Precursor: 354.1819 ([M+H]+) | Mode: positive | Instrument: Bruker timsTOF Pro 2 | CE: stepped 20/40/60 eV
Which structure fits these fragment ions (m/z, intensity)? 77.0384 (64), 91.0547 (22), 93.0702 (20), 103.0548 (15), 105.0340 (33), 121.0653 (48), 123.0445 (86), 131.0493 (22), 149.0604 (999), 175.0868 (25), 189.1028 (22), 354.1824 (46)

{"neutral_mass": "353.1739", "precursor_ion": "C20H24N3O3+", "fragments": "149.0604 C9H9O2+, 123.0445 C7H7O2+, 121.0653 C8H9O+, 105.0340 C7H5O+, 77.0384 C6H5+", "diagnostic_ions": "91.0547 = benzyl/tropylium; 77.0384 = phenyl", "formula": "C20H23N3O3", "smiles": "CN1C(=O)CC(CNCc2ccc3c(c2)OCCO3)C1c1ccncc1"}
